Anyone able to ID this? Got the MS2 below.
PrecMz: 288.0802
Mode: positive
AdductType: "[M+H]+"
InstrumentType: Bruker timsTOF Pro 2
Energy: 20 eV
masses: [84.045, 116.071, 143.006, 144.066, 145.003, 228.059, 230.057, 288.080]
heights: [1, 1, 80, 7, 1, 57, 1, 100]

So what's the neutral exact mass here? 287.0724. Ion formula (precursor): C13H16ClFNO3+. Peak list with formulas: 228.059 C11H12ClFNO+; 144.066 C6H10NO3+; 143.006 C7H5ClF+. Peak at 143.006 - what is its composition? C7H5ClF+. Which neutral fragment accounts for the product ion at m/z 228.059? C2H4O2. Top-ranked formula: C13H15ClFNO3. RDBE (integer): 6. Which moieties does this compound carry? ester, methoxy, tertiary amine, benzene ring, morpholine, aryl fluoride, aryl chloride. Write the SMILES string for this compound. COC(=O)C1CN(Cc2cccc(Cl)c2F)CCO1.
